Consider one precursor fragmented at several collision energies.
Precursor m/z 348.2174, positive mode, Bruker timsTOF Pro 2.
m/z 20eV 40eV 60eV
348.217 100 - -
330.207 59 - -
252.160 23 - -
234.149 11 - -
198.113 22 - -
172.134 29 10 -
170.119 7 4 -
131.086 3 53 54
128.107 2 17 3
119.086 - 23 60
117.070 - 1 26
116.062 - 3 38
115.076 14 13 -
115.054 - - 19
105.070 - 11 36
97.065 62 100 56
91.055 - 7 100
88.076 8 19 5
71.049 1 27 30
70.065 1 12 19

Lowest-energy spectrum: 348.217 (C20H30NO4+) on top. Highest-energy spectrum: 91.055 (C7H7+) on top.
adduct: [M+H]+
fragments: 330.207 C20H28NO3+, 252.160 C14H22NO3+, 234.149 C14H20NO2+, 198.113 C10H16NO3+, 172.134 C9H18NO2+, 131.086 C10H11+, 128.107 C7H14NO+, 119.086 C9H11+
formula: C20H29NO4
smiles: Cc1ccc(C(C)C(O)C(=O)N2CC(C)OC3(CCOC3C)C2)cc1
